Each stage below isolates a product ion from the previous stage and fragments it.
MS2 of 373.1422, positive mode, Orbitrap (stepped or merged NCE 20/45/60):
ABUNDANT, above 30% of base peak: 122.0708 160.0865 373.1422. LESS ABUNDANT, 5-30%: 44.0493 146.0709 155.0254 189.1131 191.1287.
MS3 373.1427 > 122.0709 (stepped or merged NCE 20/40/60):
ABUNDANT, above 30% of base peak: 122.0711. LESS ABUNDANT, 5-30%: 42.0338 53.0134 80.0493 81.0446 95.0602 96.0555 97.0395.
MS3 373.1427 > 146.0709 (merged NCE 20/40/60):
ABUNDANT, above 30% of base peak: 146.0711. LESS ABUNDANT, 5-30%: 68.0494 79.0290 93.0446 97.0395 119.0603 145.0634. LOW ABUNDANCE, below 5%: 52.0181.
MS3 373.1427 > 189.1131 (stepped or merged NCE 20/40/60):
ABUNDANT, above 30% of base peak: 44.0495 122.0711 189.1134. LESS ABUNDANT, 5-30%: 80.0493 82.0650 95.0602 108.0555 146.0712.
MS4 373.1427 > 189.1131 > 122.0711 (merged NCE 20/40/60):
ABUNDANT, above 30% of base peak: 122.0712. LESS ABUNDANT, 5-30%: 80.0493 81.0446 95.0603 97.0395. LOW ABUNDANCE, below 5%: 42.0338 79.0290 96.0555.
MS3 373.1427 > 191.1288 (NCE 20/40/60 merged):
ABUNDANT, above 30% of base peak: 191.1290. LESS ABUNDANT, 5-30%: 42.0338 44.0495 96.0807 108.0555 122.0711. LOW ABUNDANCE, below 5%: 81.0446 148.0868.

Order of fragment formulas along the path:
C19H22ClN4O2+ -(C13H14ClNO2)-> C6H8N3+
C19H22ClN4O2+ -(C11H14ClNO2)-> C8H8N3+
C19H22ClN4O2+ -(C9H9ClO2)-> C10H13N4+ -(C4H5N)-> C6H8N3+
C19H22ClN4O2+ -(C9H7ClO2)-> C10H15N4+
adduct	[M+H]+
formula	C19H21ClN4O2
smiles	Cc1cc(OCC(=O)N2CC3CN(c4ncccn4)CC3C2)ccc1Cl
name	2-(4-chloro-3-methylphenoxy)-1-[5-(pyrimidin-2-yl)-octahydropyrrolo[3,4-c]pyrrol-2-yl]ethan-1-one
